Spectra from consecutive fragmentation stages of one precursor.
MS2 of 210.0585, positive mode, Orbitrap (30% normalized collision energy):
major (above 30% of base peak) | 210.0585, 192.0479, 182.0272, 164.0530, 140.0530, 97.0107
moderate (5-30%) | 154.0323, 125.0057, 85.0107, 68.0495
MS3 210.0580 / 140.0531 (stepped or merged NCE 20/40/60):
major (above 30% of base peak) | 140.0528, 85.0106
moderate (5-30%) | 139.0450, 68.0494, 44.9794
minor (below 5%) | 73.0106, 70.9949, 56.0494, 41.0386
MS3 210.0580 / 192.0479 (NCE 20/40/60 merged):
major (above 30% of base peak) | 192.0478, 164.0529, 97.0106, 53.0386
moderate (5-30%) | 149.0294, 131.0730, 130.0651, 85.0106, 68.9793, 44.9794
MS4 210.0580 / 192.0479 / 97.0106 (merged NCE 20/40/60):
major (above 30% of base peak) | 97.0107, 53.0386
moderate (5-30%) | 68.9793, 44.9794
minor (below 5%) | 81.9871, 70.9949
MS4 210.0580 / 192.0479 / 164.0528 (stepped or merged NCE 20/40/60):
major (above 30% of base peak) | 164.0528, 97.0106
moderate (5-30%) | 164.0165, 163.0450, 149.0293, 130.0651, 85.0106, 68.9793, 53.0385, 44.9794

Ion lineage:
C10H12NO2S+, minus C3H2O2 gives C7H10NS+
C10H12NO2S+, minus H2O gives C10H10NOS+, minus CO gives C9H10NS+
Q: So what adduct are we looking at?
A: [M+H]+
Q: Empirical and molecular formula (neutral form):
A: C10H11NO2S
Q: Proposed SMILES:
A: C(=O)(O)c1sc(C2CC2)nc1C1CC1
